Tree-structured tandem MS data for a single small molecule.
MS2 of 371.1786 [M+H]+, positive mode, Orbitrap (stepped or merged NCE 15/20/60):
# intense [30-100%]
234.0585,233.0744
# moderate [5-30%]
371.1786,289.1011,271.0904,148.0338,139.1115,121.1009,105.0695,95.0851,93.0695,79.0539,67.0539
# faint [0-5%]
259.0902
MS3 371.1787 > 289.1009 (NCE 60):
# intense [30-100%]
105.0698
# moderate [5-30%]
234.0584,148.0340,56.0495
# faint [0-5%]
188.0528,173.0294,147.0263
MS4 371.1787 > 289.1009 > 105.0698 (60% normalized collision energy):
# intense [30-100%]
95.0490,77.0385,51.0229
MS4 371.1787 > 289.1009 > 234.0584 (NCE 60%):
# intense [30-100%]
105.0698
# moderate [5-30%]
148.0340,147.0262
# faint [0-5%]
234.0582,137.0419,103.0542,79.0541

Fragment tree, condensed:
C21H27N2O2S+ -(C6H10)-> C15H17N2O2S+ -(C7H8N2O2S)-> C8H9+
C21H27N2O2S+ -(C6H10)-> C15H17N2O2S+ -(C3H5N)-> C12H12NO2S+
{"formula": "C21H26N2O2S", "smiles": "Cc1ccc(Cc2nc(C(=O)NC3CCOC4(CCCC4)C3)cs2)cc1"}
